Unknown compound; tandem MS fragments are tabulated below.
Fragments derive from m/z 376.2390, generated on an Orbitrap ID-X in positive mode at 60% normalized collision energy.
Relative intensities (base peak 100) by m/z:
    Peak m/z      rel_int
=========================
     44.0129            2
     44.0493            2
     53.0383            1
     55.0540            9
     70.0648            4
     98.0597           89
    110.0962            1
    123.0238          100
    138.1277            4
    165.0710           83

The [M+H]+ assignment implies a neutral mass of 376.2390 - 1.0073 = 375.2317 Da.
Of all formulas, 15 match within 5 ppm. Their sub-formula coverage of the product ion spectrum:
C21H30FN3O2 -1.3 ppm, 100%
C24H29N3O +1.8 ppm, 38%
C22H34NO2P -2.6 ppm, 100%
C14H27F2N9O +2.8 ppm, 100%
Peak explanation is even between C21H30FN3O2 and C22H34NO2P. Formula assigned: C21H30FN3O2 (-1.3 ppm, RDBE 8).
Top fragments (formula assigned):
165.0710 C10H10FO+, loss of C11H21N3O
138.1277 C9H16N+, loss of C12H15FN2O2
123.0238 C7H4FO+, loss of C14H27N3O
98.0597 C5H8NO+, loss of C16H23FN2O
70.0648 C4H8N+, loss of C17H23FN2O2
55.0540 C4H7+, loss of C17H24FN3O2
Fragment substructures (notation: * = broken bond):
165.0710 *CCCC(=O)c1ccc(F)cc1
123.0238 *C(=O)c1ccc(F)cc1
Annotated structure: Pipamperone (C21H30FN3O2), NC(=O)C1(N2CCCCC2)CCN(CCCC(=O)c2ccc(F)cc2)CC1
